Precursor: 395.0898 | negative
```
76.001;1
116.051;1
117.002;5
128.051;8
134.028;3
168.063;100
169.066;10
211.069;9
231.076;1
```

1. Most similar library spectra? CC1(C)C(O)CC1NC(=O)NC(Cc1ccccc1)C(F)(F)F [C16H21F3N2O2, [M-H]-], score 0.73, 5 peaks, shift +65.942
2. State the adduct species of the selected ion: [M+HCOO]-
3. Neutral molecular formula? C14H17F3N2O3S
4. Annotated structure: O=C(NC1CCS(=O)(=O)C1)NC(Cc1ccccc1)C(F)(F)F
5. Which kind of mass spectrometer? Bruker timsTOF Pro 2
6. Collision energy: 40 eV
7. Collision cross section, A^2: 179.8
